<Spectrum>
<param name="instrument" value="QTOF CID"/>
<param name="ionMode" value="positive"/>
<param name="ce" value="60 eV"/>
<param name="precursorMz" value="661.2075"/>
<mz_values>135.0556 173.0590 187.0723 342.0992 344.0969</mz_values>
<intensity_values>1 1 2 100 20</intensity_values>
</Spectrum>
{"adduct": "[2M+Na]+", "formula": "C16H18ClN3O2", "smiles": "COC(CNC(=O)c1n[nH]c2c1CCC2)c1cccc(Cl)c1"}
